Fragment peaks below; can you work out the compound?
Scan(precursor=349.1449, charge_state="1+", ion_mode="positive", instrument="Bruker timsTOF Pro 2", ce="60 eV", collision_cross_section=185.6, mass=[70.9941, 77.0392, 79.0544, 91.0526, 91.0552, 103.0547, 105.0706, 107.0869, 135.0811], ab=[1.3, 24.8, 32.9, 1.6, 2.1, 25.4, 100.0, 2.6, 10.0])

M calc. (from [M+Na]+): 349.1449 - 22.9892 = 326.1557 Da
40 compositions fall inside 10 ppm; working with C17H26O4S (+1.5 ppm; RDBE 5).
Here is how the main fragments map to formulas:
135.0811 C9H11O+, loss of C8H15NaO3S
105.0706 C8H9+, loss of C9H17NaO4S
103.0547 C8H7+, loss of C9H19NaO4S
79.0544 C6H7+, loss of C11H19NaO4S
77.0392 C6H5+, loss of C11H21NaO4S; phenyl
Rough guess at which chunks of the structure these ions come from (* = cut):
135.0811 *Cc1cc(C)ccc1OC
105.0706 *Cc1cc(C)ccc1*
103.0547 *Cc1cc(C)ccc1*
Match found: C17H26O4S / O=S(=O)(Cc1cc(C)ccc1OC)CC1(O)CCC(C)CC1
